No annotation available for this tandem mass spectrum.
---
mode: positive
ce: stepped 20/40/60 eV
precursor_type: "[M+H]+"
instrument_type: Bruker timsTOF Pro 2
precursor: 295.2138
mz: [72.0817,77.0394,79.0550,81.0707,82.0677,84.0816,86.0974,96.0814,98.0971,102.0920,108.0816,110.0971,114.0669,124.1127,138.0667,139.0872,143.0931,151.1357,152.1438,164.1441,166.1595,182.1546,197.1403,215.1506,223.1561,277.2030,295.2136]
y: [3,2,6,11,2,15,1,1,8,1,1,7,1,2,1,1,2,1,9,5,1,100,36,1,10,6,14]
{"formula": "C15H26N4O2", "smiles": "CN(C)c1noc(CN2CC(C)(C)OC3(CCCC3)C2)n1"}
